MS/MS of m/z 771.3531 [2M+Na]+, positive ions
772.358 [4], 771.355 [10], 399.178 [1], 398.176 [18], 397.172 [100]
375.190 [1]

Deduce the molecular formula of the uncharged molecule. C18H25F3N2O3
Which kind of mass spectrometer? Bruker timsTOF Pro 2
Energy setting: 20 eV
Collision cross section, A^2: 271.6
